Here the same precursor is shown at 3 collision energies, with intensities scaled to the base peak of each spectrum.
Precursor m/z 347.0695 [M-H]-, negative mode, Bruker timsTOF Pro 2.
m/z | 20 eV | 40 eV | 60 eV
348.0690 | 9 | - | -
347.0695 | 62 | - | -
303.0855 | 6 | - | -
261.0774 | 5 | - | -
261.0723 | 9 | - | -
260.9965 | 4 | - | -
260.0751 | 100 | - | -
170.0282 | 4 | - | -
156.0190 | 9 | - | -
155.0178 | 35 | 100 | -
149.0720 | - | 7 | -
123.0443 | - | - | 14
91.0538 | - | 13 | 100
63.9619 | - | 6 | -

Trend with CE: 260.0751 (C14H14NO2S-) dominant early, 91.0538 (C7H7-) dominant late.
Deduce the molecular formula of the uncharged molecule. C16H16N2O5S
SMILES: Cc1c(C(=O)O)cccc1S(=O)(=O)NC(C(N)=O)c1ccccc1
